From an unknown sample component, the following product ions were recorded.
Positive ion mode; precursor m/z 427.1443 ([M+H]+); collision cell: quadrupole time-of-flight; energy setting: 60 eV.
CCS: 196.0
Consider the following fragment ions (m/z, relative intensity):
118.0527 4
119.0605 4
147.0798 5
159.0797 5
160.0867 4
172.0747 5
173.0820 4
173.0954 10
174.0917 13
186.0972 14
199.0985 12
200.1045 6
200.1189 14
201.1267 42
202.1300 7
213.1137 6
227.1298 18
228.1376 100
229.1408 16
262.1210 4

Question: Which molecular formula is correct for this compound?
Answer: C21H22N4O4S
Question: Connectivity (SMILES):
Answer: O=S(=O)(Nc1cccc(-c2nnc3n2CCCCC3)c1)c1cc(C(=O)O)ccc1C
Question: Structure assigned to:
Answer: 4-methyl-3-[(3-{5H,6H,7H,8H,9H-[1,2,4]triazolo[4,3-a]azepin-3-yl}phenyl)sulfamoyl]benzoic acid
